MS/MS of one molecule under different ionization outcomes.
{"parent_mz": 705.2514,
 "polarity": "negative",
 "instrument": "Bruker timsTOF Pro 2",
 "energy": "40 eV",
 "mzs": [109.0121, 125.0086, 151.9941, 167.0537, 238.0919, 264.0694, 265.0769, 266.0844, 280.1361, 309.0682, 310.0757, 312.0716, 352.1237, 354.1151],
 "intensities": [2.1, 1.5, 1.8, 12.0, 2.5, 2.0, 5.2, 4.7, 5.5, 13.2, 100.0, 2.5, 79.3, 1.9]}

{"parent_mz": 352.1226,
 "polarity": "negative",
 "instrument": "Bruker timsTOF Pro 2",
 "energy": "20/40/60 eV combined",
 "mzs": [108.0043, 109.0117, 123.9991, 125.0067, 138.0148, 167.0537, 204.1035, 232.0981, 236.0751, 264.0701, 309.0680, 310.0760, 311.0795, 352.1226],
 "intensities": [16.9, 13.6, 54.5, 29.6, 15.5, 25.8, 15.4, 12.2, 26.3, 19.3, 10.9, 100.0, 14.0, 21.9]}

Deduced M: 353.1293 from 705.2514 as [2M-H]-, 353.1299 from 352.1226 as [M-H]-.
Question: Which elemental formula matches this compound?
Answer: C17H23NO5S
Question: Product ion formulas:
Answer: from the [2M-H]- precursor, 310.0757 C14H16NO5S-; 280.1361 C15H22NO2S-; 266.0844 C13H16NO3S-; 167.0537 C9H11OS-
Question: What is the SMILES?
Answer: CC(C)S(=O)c1ccc(C(=O)N(CC(=O)O)C2CCOCC2)cc1
